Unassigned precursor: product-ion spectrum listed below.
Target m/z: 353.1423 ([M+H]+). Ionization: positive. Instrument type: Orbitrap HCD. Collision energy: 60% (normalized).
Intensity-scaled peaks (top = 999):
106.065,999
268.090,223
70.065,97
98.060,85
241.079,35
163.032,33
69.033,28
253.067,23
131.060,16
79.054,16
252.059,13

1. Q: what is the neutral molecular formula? C19H20N4OS
2. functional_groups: lactam; aniline nitrogen; benzene ring; thiophene; pyrimidine
3. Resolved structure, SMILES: CCc1cc2c(Nc3ccc(CN4CCCC4=O)cc3)ncnc2s1
